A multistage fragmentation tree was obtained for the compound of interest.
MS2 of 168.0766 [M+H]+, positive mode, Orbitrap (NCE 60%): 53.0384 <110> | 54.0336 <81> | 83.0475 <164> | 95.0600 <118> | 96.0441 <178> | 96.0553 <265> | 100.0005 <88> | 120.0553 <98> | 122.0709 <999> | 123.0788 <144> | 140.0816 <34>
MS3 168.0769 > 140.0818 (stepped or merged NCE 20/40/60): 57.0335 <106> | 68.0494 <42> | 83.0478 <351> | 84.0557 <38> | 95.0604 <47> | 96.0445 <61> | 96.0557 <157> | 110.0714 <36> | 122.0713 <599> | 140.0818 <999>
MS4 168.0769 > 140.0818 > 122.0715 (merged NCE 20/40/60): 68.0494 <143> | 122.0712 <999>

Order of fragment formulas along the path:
C7H10N3O2+ -(CO)-> C6H10N3O+ -(H2O)-> C6H8N3+
Question: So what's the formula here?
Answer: C7H9N3O2
Question: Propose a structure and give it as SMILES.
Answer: O=C(O)C1CCCc2ncnn21
